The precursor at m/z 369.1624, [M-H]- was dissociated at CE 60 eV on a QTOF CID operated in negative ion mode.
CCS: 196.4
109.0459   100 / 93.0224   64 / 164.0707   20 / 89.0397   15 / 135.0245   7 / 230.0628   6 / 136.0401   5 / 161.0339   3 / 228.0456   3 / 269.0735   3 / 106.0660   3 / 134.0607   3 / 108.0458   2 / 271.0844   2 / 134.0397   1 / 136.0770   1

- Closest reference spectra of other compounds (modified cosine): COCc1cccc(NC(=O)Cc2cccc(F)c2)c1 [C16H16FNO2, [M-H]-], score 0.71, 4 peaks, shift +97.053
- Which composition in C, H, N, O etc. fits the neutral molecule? C21H23FN2O3
- Write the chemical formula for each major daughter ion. 164.0707 C9H10NO2-; 161.0339 C8H5N2O2-; 136.0401 C7H6NO2-; 109.0459 C7H6F-; 93.0224 C5H3NO-; 89.0397 C7H5-
- Moieties: amide; benzene ring; pyridine; aryl fluoride
- Propose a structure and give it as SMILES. N(C(=O)c1ccnc(OC2CCOC2)c1)C1(Cc2cccc(F)c2)CCC1
